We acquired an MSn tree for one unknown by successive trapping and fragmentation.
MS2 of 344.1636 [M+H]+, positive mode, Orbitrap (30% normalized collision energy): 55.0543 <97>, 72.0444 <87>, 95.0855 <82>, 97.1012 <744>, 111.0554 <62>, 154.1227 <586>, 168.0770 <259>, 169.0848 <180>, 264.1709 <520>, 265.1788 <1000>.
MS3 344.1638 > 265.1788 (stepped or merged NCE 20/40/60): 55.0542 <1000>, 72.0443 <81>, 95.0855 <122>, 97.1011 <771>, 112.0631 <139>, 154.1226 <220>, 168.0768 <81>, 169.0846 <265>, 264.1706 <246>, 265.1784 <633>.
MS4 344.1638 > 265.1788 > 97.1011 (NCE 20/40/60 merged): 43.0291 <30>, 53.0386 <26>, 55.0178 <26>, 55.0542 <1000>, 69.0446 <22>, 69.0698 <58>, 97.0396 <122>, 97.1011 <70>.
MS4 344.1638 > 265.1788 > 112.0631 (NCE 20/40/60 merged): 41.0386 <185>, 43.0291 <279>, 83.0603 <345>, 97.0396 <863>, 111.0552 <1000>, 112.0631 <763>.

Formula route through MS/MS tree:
C15H26N3O4S+ -(CH3O2S)-> C14H23N3O2+ -(C7H10N3O2)-> C7H13+
C15H26N3O4S+ -(CH3O2S)-> C14H23N3O2+ -(C9H15NO)-> C5H8N2O+
- Formula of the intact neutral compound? C15H25N3O4S
- Molecular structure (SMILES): CN(CC1CCCCC1)C(=O)c1nnc(C(C)(C)S(C)(=O)=O)o1
